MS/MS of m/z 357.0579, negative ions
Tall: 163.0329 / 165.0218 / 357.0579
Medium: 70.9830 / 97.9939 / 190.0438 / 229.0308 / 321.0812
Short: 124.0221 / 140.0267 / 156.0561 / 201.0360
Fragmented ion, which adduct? [M-H]-
Neutral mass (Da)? 358.0655
Candidate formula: C17H15ClN4OS
For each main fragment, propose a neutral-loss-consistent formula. 321.0812 C17H13N4OS-, 190.0438 C9H8N3S-, 97.9939 C3H2N2S-
What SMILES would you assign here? Cc1ccnc(Nc2ncc(C(=O)Nc3c(C)cccc3Cl)s2)c1
Instrument: Orbitrap ID-X
Collision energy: stepped or merged NCE 20/30/60
